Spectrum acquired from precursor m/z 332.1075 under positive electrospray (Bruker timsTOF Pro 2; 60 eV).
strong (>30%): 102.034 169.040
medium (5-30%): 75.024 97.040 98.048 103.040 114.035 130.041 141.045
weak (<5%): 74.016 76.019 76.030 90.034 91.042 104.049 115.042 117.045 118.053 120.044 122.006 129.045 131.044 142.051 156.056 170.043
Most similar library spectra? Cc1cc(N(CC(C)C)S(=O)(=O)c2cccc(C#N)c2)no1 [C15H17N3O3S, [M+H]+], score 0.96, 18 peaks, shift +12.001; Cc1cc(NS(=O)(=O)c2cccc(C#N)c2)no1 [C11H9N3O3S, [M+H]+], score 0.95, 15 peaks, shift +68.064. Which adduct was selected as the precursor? [M+H]+. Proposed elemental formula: C16H17N3O3S. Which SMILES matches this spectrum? Cc1cc(N(CC2CCC2)S(=O)(=O)c2cccc(C#N)c2)no1.
